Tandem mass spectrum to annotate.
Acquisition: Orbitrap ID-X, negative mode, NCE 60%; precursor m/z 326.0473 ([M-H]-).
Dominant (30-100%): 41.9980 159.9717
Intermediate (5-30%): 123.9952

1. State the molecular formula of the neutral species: C14H15Cl2N3O2
2. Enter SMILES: Cn1cccc1C(O)CNC(=O)Nc1ccc(Cl)c(Cl)c1
